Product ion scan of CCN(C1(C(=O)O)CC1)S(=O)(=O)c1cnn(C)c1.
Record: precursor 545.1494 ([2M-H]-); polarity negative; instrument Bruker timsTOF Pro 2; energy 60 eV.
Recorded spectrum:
ProductMz: 81.045 93.046 102.971 121.090 145.008 188.050 201.071
Int.: 19 4 10 27 100 15 43
annotation: [C4H5N2-] - - - [C4H5N2O2S-] [C6H10N3O2S-] -
Collision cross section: 218.8
